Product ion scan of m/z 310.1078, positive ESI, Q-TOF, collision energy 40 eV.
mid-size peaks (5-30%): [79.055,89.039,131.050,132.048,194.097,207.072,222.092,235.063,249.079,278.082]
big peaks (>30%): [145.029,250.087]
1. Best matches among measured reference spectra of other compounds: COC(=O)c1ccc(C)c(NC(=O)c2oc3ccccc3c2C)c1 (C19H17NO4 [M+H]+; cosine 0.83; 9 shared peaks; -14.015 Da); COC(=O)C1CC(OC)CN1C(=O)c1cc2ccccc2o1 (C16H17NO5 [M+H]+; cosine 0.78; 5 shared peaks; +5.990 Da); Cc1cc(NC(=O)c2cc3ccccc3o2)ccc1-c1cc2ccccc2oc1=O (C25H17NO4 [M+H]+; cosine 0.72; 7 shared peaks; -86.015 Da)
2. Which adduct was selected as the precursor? [M+H]+
3. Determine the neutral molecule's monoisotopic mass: 309.1001
4. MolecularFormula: C18H15NO4
5. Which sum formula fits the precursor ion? C18H16NO4+
6. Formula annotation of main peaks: 278.082 C17H12NO3+; 250.087 C16H12NO2+; 249.079 C16H11NO2+; 222.092 C15H12NO+; 194.097 C14H12N+; 145.029 C9H5O2+; 131.050 C9H7O+; 89.039 C7H5+
7. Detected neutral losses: CH4O (methanol) to 278.082
8. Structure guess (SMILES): COC(=O)c1ccc(C)c(NC(=O)c2cc3ccccc3o2)c1
